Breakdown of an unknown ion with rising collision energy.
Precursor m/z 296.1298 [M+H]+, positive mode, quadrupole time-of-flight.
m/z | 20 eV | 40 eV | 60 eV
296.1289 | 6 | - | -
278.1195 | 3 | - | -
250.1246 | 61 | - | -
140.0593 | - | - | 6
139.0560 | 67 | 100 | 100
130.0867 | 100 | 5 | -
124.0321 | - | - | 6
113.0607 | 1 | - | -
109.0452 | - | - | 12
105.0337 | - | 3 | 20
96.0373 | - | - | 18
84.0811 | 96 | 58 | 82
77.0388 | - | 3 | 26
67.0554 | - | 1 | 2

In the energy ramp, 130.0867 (C6H12NO2+) starts as the base peak and 139.0560 (C8H8FO+) ends as it.
FRAGMENTS: 250.1246 C14H17FNO2+, 139.0560 C8H8FO+, 130.0867 C6H12NO2+, 109.0452 C7H6F+, 105.0337 C7H5O+, 96.0373 C6H5F+, 84.0811 C5H10N+, 77.0388 C6H5+
FORMULA: C15H18FNO4
SMILES: COc1ccc(CC(=O)NC2(C(=O)O)CCCC2)cc1F
